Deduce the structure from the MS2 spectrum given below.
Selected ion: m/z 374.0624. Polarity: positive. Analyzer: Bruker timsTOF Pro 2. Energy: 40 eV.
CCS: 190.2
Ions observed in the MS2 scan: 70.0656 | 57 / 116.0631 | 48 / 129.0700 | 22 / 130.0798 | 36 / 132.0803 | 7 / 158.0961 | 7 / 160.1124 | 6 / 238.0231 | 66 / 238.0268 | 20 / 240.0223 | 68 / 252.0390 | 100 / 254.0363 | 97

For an [M+H]+ ion, the uncharged species has mass 374.0624 - 1.0073 = 373.0551 Da.
Elemental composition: C16H16BrN5O, +3.5 ppm, RDBE 11.
The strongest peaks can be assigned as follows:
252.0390 C12H15BrN+, loss of C4H2N4O
238.0231 C11H13BrN+, loss of C5H4N4O
130.0798 C10H10+, loss of C6H7BrN5O
116.0631 C9H8+, loss of C7H9BrN5O
70.0656 C4H8N+, loss of C12H9BrN4O
Rough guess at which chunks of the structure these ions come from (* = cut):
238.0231 *N1CCC(c2ccccc2Br)CC1
In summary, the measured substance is N#Cc1ncn(CC(=O)N2CCC(c3ccccc3Br)CC2)n1, of composition C16H16BrN5O.
